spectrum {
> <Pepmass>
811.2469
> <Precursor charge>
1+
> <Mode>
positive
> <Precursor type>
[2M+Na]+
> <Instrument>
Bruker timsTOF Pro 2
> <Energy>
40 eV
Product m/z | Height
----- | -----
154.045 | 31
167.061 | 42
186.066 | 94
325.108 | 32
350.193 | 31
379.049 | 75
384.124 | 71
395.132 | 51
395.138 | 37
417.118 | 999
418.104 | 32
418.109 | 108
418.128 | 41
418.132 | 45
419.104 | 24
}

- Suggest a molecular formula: C18H20F2N4O2S
- How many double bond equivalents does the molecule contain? 10
- Elucidated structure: O=C(Nc1nnc(C2CCOCC2)s1)NC1(c2ccc(F)cc2F)CCC1
